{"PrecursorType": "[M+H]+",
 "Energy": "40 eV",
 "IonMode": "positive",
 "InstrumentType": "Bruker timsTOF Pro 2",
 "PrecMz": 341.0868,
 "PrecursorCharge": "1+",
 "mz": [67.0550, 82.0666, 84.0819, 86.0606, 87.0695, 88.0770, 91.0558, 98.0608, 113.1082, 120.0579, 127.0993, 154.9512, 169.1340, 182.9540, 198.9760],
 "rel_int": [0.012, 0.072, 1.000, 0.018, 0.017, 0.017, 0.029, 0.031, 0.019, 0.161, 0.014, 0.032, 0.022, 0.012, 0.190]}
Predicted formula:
C15H21BrN2O2
Fingerprint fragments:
84.0819 = tetrahydropyridinium (piperidine type)
Which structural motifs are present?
amide, secondary amine, benzene ring, piperidine, aryl bromide
Can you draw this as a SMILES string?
CC(Oc1ccccc1Br)C(=O)N(C)C1CCNCC1
